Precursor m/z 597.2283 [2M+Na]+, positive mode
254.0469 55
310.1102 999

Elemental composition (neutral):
C13H21NO4S
What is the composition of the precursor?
C26H42N2NaO8S2+
Which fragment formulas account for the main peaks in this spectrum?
254.0469 C9H13NNaO4S+
RDB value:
4
2D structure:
COc1cc(S(=O)(=O)NC(C)(C)C)c(OC)cc1C
MS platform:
Bruker timsTOF Pro 2
Collision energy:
20/40/60 eV combined
CCS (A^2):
289.4
